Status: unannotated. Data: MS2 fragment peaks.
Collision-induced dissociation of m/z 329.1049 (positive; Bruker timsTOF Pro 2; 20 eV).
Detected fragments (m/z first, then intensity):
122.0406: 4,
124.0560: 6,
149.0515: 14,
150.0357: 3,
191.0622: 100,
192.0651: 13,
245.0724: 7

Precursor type [M+H]+; M(neutral) = 329.1049 - 1.0073 = 328.0976 Da.
70 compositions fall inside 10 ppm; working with C16H13FN4O3 (+1.4 ppm; RDBE 12).
Peak-by-peak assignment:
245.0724 C13H10FN2O2+, loss of C3H4N2O
191.0622 C10H8FN2O+, loss of C6H6N2O2
149.0515 C8H6FN2+, loss of C8H8N2O3
124.0560 C7H7FN+, loss of C9H7N3O3
122.0406 C7H5FN+, loss of C9H9N3O3
Candidate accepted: Cc1nc(C(NC(=O)c2ncccc2O)c2ccccc2F)no1, C16H13FN4O3.
